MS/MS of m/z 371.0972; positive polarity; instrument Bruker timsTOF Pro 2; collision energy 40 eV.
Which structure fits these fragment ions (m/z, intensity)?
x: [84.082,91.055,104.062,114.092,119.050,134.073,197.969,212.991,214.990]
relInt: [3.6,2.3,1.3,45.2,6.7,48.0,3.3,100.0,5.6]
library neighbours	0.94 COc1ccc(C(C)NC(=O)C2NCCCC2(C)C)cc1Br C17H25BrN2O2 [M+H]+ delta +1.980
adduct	[M+H]+
neutral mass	370.0892
formula	C16H23BrN2O3
diagnostic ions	91.055 = benzyl/tropylium
smiles	CCN1CCOCC1C(=O)NC(C)c1ccc(OC)c(Br)c1
